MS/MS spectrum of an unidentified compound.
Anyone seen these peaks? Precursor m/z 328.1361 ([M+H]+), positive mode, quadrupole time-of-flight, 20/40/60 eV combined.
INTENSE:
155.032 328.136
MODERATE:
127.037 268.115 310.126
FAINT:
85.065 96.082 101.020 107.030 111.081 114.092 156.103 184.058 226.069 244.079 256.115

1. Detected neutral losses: H2O (water) to 310.126, C2H4O2 (acetic acid) to 268.115
2. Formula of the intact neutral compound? C16H19F2NO4
3. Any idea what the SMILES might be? Cc1cc(F)c(C(=O)N(CCC(=O)O)CC2CCCO2)cc1F
